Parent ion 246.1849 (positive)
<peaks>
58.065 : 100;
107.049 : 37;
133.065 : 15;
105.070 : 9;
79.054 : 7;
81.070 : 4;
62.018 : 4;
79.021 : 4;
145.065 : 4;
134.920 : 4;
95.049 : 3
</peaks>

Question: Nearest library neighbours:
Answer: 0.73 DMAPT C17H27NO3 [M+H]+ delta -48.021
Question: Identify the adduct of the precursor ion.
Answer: [M+H-H2O]+
Question: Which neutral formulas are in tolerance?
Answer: C16H25NO2 (-1.3 ppm), C11H26ClN5 (+2.0 ppm), C9H25N7S (-3.9 ppm), C9H22FN7O (+4.6 ppm)
Question: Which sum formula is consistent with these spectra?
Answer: C16H25NO2
Question: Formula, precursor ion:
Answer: C16H24NO+
Question: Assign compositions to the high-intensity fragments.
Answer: 133.065 C9H9O+; 107.049 C7H7O+; 58.065 C3H8N+
Question: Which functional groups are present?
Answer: phenol; alcohol; tertiary amine; benzene ring
Question: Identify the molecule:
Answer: Desvenlafaxine
Question: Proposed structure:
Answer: CN(C)CC(c1ccc(O)cc1)C1(O)CCCCC1
Question: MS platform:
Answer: Orbitrap ID-X
Question: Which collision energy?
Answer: 60% (normalized)
